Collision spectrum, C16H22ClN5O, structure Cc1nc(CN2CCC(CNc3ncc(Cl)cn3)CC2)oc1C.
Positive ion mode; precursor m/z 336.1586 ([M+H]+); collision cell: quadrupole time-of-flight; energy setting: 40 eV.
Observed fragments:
110.0970 100
208.0639 39
110.0607 36
239.1071 16
194.0484 12
98.0972 9
196.0647 7
108.0816 5
95.0730 4
82.0660 4
